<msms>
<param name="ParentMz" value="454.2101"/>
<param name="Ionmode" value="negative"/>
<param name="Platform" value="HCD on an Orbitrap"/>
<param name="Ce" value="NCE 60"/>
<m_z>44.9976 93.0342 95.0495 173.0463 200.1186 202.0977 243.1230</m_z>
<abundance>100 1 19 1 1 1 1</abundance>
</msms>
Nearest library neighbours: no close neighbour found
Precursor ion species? [M+HCOO]-
Give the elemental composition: C22H27N5O3
Fragmentation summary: 95.0495 C6H7O-
Double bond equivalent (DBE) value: 12
Proposed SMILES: c1(N2CCCC(C(=O)NC(C)CCc3ccco3)C2)ccc(-c2nc(C)no2)cn1
